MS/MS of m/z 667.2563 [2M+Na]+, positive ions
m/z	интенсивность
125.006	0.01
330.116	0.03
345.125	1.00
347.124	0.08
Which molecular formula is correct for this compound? C16H22N2O3S. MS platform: Bruker timsTOF Pro 2. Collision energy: stepped 20/40/60 eV. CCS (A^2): 258.6.
